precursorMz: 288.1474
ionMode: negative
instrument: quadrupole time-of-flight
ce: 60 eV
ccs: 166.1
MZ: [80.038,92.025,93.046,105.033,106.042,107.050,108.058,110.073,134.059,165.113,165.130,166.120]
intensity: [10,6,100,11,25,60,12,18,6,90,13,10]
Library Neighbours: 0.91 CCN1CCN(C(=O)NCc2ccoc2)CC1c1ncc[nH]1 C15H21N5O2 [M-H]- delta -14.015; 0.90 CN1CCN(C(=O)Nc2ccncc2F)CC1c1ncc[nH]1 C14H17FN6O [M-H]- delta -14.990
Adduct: [M-H]-
Candidate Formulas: C11H20FN5O3 (-1.2 ppm), C14H19N5O2 (+2.8 ppm), C9H17F2N9 (-9.8 ppm); 13 CHNOPSFCl formulas within 10 ppm
Formula: C14H19N5O2
Fragments: 165.113 C8H13N4-, 106.042 C5H4N3-, 93.046 C5H5N2-
Groups: tertiary amine, urea, piperazine, furan, imidazole
Smiles: CN1CCN(C(=O)NCc2ccoc2)CC1c1ncc[nH]1
